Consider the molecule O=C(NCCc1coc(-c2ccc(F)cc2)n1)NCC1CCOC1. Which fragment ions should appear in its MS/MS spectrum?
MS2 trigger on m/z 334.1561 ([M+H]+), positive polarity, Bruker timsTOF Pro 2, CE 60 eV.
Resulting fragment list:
178.067 | 11 <C10H9FNO+>; 162.072 | 16 <C10H9FN+>; 161.065 | 4 <C10H8FN+>; 146.041 | 4 <C9H5FN+>; 135.061 | 36; 133.045 | 15; 123.024 | 100; 122.041 | 67; 121.045 | 9; 115.054 | 26; 109.045 | 11 <C7H6F+>; 101.039 | 2; 95.029 | 24 <C6H4F+>; 83.049 | 3 <C5H7O+>; 75.023 | 3 <C6H3+>; 69.033 | 2 <C4H5O+>
